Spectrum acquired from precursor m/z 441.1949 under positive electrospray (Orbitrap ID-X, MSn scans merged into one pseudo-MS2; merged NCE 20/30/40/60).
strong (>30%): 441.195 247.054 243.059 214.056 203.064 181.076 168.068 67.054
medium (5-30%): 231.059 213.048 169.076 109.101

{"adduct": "[M+H]+", "formula": "C23H28N4O3S", "fragments": "247.054 C12H11N2O2S+; 243.059 C13H11N2OS+; 214.056 C12H10N2S+; 203.064 C11H11N2S+; 67.054 C5H7+", "smiles": "Cc1ccc(N2CN(CC(=O)NCCC3=CCCCC3)S(=O)(=O)c3cccnc32)cc1"}
